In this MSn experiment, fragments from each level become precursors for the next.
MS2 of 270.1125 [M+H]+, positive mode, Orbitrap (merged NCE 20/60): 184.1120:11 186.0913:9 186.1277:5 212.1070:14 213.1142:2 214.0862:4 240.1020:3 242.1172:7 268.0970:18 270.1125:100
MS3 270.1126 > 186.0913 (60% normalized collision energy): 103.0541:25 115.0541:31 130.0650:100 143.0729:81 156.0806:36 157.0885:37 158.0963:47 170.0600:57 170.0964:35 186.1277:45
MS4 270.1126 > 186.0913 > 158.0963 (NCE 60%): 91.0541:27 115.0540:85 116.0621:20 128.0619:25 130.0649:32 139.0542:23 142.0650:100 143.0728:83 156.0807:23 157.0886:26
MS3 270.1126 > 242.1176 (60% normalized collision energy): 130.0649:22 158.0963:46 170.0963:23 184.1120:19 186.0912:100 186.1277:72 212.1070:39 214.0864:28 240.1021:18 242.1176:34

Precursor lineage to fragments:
C16H16NO3+ -(C4H4O2)-> C12H12NO+ -(CO)-> C11H12N+
C16H16NO3+ -(CO)-> C15H16NO2+
Question: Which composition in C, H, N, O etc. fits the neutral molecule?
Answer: C16H15NO3
Question: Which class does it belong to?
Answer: Phenylpropanoids and polyketides / Coumarins and derivatives
Question: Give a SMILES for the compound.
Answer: O=Cc1cc2cc3c4c(c2oc1=O)CCCN4CCC3
